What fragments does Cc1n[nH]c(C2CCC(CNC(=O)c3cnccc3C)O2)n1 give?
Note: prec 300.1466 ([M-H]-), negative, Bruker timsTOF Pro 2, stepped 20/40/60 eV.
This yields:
300.1461/100 <C15H18N5O2->; 122.0719/92 <C6H8N3->; 177.0670/38 <C9H9N2O2->; 282.1353/19 <C15H16N5O->; 108.0555/5 <C5H6N3->;
135.0561/5 <C7H7N2O->; 187.0873/4 <C11H11N2O->; 121.0635/4; 110.0354/3 <C4H4N3O->; 92.0494/3 <C6H6N->;
84.0081/2 <C3H2NO2->
